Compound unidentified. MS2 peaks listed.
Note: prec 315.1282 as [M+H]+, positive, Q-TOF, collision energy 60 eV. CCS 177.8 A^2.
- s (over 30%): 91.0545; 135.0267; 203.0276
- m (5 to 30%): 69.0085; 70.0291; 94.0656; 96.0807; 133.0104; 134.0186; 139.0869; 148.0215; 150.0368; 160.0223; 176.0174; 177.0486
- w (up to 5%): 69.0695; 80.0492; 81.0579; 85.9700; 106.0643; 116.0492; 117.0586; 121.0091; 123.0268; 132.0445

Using [M+H]+, the arithmetic 315.1282 - 1.0073 gives 314.1209 Da for M.
formula_candidates=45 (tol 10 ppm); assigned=C16H18N4OS; error=+2.5 ppm; rdbe=10
Reading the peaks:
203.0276 C10H7N2OS+, loss of C6H12N2
177.0486 C9H9N2S+, loss of C7H10N2O
160.0223 C9H6NS+, loss of C7H13N3O
139.0869 C7H11N2O+, loss of C9H8N2S
96.0807 C6H10N+, loss of C10H9N3OS
70.0291 C3H4NO+, loss of C13H15N3S
69.0085 C2HN2O+, loss of C14H18N2S
Everything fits O=C(NCCN1CC=CC1)Nc1ncc(-c2ccccc2)s1, a C16H18N4OS molecule.
